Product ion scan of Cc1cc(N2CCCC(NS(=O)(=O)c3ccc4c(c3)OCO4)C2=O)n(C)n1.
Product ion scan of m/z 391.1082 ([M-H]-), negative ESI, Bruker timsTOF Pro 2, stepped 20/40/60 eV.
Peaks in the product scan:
MZ I(rel)
391.1086 1.00
184.9918 0.71
200.0026 0.30
121.0300 0.29
91.0197 0.15
363.1143 0.13
110.0730 0.06
95.0499 0.04
172.0078 0.03
CCS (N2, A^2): 192.2
